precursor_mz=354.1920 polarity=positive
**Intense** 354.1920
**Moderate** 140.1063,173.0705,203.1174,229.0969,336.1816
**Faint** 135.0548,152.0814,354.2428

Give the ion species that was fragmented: [M+H]+
Candidate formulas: C19H31NOS2 (0.0 ppm), C15H28FNO7 (-0.7 ppm), C19H23N5O2 (-1.3 ppm), C14H23F4N5O (+2.4 ppm); 18 CHNOPSFCl formulas within 5 ppm
What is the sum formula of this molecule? C19H23N5O2
Structure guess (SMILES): c1(NC(=O)c2ccc3c(c2)[nH]c(=O)n3C2CCCC2)cc(C(C)C)[nH]n1
Which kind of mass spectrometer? Orbitrap ID-X
CE: NCE 20%
